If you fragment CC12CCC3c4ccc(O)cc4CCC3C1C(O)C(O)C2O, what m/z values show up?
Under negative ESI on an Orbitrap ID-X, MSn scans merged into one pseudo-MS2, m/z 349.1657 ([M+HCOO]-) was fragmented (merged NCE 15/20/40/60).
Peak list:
-----
44.9978,"100.0"
303.1601,"14.9" <C18H23O4->
349.1657,"10.7"
-----
